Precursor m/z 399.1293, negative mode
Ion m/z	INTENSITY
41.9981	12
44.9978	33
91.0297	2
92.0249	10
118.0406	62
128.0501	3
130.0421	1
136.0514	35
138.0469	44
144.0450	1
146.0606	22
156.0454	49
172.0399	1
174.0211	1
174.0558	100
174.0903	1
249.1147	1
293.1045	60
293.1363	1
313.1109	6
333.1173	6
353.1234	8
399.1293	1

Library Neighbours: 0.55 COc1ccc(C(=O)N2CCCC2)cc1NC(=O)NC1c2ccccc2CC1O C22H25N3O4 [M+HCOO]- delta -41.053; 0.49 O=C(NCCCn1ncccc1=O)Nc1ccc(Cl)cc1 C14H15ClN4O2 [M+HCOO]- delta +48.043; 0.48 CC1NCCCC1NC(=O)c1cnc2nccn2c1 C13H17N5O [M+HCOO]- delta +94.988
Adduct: [M+HCOO]-
Candidate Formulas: C10H23Cl2F3N6 (-0.7 ppm), C16H17F3N4O2 (+2.1 ppm), C18H23FO4S (+2.8 ppm); 41 CHNOPSFCl formulas within 5 ppm
Formula: C16H17F3N4O2
Precursor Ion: C17H18F3N4O4-
Smiles: FC(F)(F)Cn1ccnc1CNC(=O)NC1c2ccccc2CC1O
Instrument: Orbitrap ID-X
Collision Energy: NCE 15/20/60 merged
